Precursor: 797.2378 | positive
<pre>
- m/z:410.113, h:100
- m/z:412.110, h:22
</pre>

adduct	[2M+Na]+
formula	C21H22ClNO4
instrument	Bruker timsTOF Pro 2
collision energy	40 eV
ccs	260.5
